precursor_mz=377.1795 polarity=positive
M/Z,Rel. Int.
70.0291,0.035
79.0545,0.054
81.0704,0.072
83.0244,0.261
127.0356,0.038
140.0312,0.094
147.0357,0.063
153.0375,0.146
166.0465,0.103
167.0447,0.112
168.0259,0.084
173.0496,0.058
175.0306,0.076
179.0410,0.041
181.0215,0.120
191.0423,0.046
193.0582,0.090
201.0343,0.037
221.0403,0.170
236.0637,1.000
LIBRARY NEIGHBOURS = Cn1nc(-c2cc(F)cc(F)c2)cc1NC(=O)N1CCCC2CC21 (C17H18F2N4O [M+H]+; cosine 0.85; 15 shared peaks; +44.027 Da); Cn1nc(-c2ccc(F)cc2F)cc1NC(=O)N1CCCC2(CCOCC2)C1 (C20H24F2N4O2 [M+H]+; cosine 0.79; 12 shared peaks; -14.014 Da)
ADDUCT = [M+H]+
FORMULA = C19H22F2N4O2
FRAGMENTS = 236.0637 C11H8F2N3O+; 193.0582 C10H7F2N2+; 83.0244 C3H3N2O+
SMILES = Cn1nc(-c2ccc(F)cc2F)cc1NC(=O)N1CCOCC2(CCC2)C1
INSTRUMENT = Bruker timsTOF Pro 2
COLLISION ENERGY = 60 eV
CCS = 192.2
